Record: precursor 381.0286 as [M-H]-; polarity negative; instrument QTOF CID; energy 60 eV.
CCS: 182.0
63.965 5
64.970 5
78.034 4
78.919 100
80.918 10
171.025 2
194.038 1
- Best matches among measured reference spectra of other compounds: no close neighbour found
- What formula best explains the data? C16H19BrN2O2S
- Any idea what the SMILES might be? c1(C(C)C)cc(Br)c(C)cc1S(=O)(=O)NCc1cccnc1
